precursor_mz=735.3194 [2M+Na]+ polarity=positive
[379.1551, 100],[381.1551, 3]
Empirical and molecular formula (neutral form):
C19H21FN4O2
MS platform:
Bruker timsTOF Pro 2
Energy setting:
20 eV
CCS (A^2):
262.5
